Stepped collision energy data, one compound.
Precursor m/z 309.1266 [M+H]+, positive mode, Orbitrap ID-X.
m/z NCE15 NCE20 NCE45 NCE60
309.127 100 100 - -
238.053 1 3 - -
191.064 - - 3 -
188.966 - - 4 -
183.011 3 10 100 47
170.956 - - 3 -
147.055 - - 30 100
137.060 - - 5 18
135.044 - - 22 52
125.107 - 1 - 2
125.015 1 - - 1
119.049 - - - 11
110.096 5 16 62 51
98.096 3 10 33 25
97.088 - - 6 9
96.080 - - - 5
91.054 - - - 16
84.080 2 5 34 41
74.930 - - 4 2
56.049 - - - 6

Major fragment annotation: 183.011 C8H7O3S+; 119.049 C8H7O+; 110.096 C7H12N+; 98.096 C6H12N+; 91.054 C7H7+; 84.080 C5H10N+. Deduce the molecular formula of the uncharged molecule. C15H20N2O3S. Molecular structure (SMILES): O=S(=O)(c1ccc2c(c1)CCO2)N1CC(N2CCCC2)C1.
